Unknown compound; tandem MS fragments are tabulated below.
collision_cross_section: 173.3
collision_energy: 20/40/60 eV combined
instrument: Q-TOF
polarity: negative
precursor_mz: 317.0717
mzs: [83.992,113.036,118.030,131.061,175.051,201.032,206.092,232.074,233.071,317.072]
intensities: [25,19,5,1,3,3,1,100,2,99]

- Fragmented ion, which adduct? [M-H]-
- Give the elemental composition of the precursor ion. C14H13N4O3S-
- Loss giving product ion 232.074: C3H3NS
- So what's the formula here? C14H14N4O3S
- What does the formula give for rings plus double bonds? 10
- Top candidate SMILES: CNC(=O)CNC(=O)c1cccc(NC(=O)c2cscn2)c1
